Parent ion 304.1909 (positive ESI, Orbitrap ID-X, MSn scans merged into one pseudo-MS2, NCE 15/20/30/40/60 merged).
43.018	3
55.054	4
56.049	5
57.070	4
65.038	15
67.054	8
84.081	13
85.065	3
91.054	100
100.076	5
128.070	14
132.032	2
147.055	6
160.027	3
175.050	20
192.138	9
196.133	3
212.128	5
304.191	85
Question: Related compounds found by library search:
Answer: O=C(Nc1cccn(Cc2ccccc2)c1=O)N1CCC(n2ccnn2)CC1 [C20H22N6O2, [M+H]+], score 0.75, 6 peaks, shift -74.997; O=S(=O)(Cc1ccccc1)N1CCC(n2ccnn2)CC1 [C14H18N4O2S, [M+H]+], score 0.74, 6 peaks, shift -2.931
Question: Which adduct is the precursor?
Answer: [M+H]+
Question: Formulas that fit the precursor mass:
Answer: C18H25NO3 (+0.6 ppm), C11H25N7OS (-1.7 ppm), C15H26FNO4 (-3.2 ppm), C13H25F4NO2 (+4.9 ppm); 8 CHNOPSFCl formulas within 5 ppm
Question: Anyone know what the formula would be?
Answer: C18H25NO3
Question: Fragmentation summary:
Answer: 192.138 C12H18NO+; 128.070 C6H10NO2+; 91.054 C7H7+; 84.081 C5H10N+; 65.038 C5H5+
Question: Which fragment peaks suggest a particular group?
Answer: 91.054 = benzyl/tropylium; 84.081 = tetrahydropyridinium (piperidine type); 57.070 = butyl cation
Question: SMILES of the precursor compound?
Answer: O=C(C1CCCOC1)N1CCC(OCc2ccccc2)CC1
